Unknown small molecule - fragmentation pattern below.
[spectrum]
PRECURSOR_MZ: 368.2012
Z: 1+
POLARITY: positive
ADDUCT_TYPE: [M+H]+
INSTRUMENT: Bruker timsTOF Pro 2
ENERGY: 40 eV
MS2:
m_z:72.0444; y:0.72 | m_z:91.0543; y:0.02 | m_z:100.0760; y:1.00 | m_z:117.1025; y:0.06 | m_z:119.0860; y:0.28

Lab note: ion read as [M+H]+, so M = 368.2012 - 1.0073 = 367.1939 Da.
Formula: C18H29N3O3S, +2.6 ppm, RDBE 6 (one of 44 candidates at 10 ppm).
Sub-formulas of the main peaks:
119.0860 C9H11+, loss of C9H19N3O3S
117.1025 C5H13N2O+, loss of C13H17NO2S
100.0760 C5H10NO+, loss of C13H20N2O2S
72.0444 C3H6NO+, loss of C15H24N2O2S
Output: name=N,N-diethyl-4-(2,4,6-trimethylbenzenesulfonyl)piperazine-1-carboxamide; formula=C18H29N3O3S; smiles=CCN(CC)C(=O)N1CCN(S(=O)(=O)c2c(C)cc(C)cc2C)CC1
